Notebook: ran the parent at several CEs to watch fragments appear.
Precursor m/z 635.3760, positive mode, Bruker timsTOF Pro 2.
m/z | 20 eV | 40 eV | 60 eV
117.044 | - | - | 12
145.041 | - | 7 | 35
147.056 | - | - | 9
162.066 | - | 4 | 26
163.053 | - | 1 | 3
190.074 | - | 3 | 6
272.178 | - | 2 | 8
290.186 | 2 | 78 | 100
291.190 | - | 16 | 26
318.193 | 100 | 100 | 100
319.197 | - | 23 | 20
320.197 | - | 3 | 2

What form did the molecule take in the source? [2M+H]+. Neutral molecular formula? C16H23N5O2. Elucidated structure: CC(C)(C)CCC(CO)NC(=O)c1cncc(-n2ccnn2)c1.
